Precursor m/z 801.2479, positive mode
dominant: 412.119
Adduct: [2M+Na]+
Formula: C21H16FN5O2
Instrument: Bruker timsTOF Pro 2
Collision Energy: 20 eV
Ccs: 280.0
